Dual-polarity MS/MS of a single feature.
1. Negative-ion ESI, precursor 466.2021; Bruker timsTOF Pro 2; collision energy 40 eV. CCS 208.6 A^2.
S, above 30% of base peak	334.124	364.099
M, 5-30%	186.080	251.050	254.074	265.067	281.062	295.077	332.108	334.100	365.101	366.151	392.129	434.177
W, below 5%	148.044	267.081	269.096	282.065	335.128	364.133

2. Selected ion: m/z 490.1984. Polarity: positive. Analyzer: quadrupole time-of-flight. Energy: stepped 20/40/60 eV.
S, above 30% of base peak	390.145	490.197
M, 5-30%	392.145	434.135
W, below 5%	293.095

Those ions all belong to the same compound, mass 467.2094 from 466.2021 as [M-H]-; 467.2092 from 490.1984 as [M+Na]+.
{"formula": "C22H33N3O6S", "fragments": "from the [M-H]- precursor, 392.129 C18H22N3O5S-; 366.151 C17H24N3O4S-; 364.099 C16H18N3O5S-; 334.124 C16H20N3O3S-; 332.108 C16H18N3O3S-", "smiles": "S(=O)(=O)(c1ccc(OC)c(NC(=O)C2CCCN2C(=O)OC(C)(C)C)c1)N1CCCCC1"}
